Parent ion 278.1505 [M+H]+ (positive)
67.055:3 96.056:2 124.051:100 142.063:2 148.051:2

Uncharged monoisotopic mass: 277.1426. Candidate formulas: C11H20FN3O4 (-2.0 ppm), C14H19N3O3 (+2.1 ppm), C13H24ClNO3 (-4.5 ppm), C8H20N7O2P (+5.8 ppm), C14H22ClF2N (+8.4 ppm); 11 CHNOPSFCl formulas within 10 ppm. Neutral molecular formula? C14H19N3O3. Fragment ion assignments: 124.051 C5H6N3O+. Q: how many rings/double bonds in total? 7. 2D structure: CCOC(=O)c1cn(C)nc1NC(=O)CC1C=CCC1. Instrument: Bruker timsTOF Pro 2. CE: 60 eV. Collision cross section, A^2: 165.0.
